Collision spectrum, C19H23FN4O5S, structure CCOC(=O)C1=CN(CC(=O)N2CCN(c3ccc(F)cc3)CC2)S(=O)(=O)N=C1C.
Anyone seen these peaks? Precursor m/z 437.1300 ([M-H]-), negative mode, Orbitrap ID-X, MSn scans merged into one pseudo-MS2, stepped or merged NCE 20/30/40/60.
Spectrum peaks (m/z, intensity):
Masse 437.127, Int. 36 C19H22FN4O5S-
Masse 193.061, Int. 100 C9H9N2O3-
Masse 165.066, Int. 15 C8H9N2O2-
Masse 165.030, Int. 11 C7H5N2O3-
Masse 164.022, Int. 13
Masse 121.040, Int. 31 C6H5N2O-
Masse 120.032, Int. 62 C6H4N2O-
Masse 93.045, Int. 47 C5H5N2-
